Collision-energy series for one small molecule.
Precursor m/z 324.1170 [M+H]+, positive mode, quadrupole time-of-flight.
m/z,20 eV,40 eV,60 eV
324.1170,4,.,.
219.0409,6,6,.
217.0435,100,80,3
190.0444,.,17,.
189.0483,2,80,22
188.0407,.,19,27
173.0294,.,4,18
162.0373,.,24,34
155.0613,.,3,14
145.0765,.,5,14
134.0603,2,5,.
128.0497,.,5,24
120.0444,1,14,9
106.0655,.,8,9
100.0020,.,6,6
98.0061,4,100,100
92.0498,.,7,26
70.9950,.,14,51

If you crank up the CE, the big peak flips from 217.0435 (C11H9N2OS+) to 98.0061 (C4H4NS+).
1. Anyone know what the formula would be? C18H17N3OS
2. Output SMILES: CN(C(=O)c1cccc(NCc2cscn2)c1)c1ccccc1
